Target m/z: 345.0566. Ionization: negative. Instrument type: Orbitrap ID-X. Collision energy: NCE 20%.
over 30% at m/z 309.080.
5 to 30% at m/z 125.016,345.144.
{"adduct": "[M+Cl]-", "formula": "C18H15ClN2O", "precursor_ion": "C18H15Cl2N2O-", "smiles": "Cc1ccc2c(NC(=O)Cc3ccc(Cl)cc3)cccc2n1"}
